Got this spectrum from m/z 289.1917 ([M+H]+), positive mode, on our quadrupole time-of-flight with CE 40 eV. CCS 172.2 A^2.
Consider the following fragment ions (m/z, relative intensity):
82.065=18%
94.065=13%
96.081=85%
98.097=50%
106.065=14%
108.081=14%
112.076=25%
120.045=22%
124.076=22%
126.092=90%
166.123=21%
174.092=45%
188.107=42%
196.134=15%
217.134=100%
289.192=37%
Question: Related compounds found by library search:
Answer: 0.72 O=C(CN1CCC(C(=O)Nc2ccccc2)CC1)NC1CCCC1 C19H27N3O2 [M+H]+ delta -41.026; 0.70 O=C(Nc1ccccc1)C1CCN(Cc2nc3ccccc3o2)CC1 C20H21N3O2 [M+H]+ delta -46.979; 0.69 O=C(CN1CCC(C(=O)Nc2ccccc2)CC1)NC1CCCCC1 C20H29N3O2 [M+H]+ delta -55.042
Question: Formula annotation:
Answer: C17H24N2O2
Question: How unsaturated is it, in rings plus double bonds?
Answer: 7
Question: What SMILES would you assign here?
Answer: CC1(CN2CCC(C(=O)Nc3ccccc3)CC2)COC1
